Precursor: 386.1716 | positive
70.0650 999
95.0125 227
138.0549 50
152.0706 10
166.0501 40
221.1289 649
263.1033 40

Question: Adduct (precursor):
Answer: [M+H]+
Question: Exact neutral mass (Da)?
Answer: 385.1638
Question: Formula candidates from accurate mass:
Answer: C11H25F2N9S2 (+0.2 ppm), C13H23N9O3S (-0.3 ppm), C20H23N3O5 (+1.4 ppm), C23H22F3NO (-2.7 ppm), C12H27N5O7S (+3.1 ppm); 40 CHNOPSFCl formulas within 5 ppm
Question: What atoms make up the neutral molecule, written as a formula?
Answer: C20H23N3O5
Question: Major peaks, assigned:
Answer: 263.1033 C13H15N2O4+; 221.1289 C12H17N2O2+; 138.0549 C7H8NO2+; 95.0125 C5H3O2+; 70.0650 C4H8N+
Question: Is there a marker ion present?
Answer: 70.0650 = pyrrolinium (proline/pyrrolidine immonium)
Question: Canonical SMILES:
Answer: c1ccoc1C(=O)NC(C)C(=O)N1CCCC1C(=O)Nc1ccc(OC)cc1
Question: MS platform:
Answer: Orbitrap ID-X, MSn scans merged into one pseudo-MS2
Question: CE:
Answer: stepped or merged NCE 15/20/40/60
